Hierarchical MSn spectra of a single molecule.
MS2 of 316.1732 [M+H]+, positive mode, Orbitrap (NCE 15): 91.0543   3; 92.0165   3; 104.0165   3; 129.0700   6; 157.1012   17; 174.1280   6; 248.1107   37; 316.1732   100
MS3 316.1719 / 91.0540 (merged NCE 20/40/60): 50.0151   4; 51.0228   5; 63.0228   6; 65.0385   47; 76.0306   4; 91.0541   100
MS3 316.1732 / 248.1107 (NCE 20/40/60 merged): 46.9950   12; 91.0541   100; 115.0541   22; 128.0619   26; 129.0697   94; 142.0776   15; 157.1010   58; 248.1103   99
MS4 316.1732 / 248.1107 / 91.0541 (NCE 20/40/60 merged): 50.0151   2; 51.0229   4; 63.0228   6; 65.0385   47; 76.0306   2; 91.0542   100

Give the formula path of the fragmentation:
C19H26NOS+, minus C12H19NOS gives C7H7+
C19H26NOS+, minus C5H8 gives C14H18NOS+, minus C7H11NOS gives C7H7+
1. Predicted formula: C19H25NOS
2. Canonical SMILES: O=C(CSC1CCCC1)N1CC2(CC(c3ccccc3)C2)C1
3. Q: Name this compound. 2-(cyclopentylsulfanyl)-1-{6-phenyl-2-azaspiro[3.3]heptan-2-yl}ethan-1-one
